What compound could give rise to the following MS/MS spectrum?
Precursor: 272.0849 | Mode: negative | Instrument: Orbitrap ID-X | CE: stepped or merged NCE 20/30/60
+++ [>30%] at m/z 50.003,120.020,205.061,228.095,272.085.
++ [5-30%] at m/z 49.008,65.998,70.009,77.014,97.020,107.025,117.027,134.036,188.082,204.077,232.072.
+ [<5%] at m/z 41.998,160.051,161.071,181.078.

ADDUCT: [M-H]-
FORMULA: C11H13F2N3O3
RDBE: 6
GROUPS: carboxylic acid, amide, piperidine, pyrazole
SMILES: O=C(O)C1CCCN(C(=O)c2cnn(C(F)F)c2)C1
